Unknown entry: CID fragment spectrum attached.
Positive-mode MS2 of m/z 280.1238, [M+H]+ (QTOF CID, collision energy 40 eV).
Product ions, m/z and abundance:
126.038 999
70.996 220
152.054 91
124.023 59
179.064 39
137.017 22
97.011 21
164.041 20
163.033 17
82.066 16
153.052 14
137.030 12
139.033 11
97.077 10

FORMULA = C12H17N5OS
SMILES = CCc1nc(Cn2cc(CN(C)C(C)=O)nn2)cs1
